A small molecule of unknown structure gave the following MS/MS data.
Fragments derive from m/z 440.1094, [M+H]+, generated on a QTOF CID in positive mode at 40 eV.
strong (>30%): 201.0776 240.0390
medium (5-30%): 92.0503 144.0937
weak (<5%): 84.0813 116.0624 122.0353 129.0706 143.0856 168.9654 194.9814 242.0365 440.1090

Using [M+H]+, the arithmetic 440.1094 - 1.0073 gives 439.1021 Da for M.
Allowing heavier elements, C21H22BrN5O fits at +3.1 ppm (RDBE 13).
Proposed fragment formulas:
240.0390 C11H15BrN+, loss of C10H8N4O
201.0776 C10H9N4O+, loss of C11H14BrN
168.9654 C7H6Br+, loss of C14H17N5O
144.0937 C11H12+, loss of C10H11BrN5O
129.0706 C10H9+, loss of C11H14BrN5O
122.0353 C5H4N3O+, loss of C16H19BrN2
92.0503 C6H6N+, loss of C15H17BrN4O
Annotation: c1ccc(Br)c(C2CCN(C(=O)Nc3ccn(Cc4ccncc4)n3)CC2)c1, C21H22BrN5O
